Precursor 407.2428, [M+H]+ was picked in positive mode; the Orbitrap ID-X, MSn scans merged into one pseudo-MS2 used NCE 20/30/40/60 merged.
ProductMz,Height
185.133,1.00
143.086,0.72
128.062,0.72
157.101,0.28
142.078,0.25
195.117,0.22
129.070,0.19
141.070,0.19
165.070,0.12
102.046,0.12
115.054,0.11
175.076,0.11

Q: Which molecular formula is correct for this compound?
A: C23H34O6
Q: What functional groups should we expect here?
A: ester, lactone
Q: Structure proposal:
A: O=C(CC(C)CC)OC1C(C(C)CCCOC(C)=O)=C(C)CC2OC(=O)C(=C)C21
